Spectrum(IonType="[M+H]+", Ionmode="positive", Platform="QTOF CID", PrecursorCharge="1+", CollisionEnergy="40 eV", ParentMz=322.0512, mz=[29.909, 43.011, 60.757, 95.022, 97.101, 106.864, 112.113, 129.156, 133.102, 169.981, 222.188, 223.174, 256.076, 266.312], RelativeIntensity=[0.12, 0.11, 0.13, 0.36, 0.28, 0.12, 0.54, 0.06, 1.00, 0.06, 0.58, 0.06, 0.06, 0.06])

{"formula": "C12H16ClNO5S", "precursor_ion": "C12H17ClNO5S+", "smiles": "C(CCC)(NS(=O)(=O)c1ccc(OC)c(Cl)c1)C(=O)O", "name": "2-(3-chloro-4-methoxybenzenesulfonamido)pentanoic acid"}
